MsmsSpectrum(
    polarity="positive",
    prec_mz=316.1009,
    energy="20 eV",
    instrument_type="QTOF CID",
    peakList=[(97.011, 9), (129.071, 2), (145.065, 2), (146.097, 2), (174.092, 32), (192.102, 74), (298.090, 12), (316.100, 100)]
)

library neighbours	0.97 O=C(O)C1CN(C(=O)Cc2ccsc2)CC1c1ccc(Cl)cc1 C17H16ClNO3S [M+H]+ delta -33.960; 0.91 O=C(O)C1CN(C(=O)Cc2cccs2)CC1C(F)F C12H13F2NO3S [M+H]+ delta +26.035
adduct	[M+H]+
formula	C17H17NO3S
rdbe	10
groups	carboxylic acid, amide, benzene ring, pyrrolidine, thiophene
smiles	O=C(O)C1CN(C(=O)Cc2ccsc2)CC1c1ccccc1
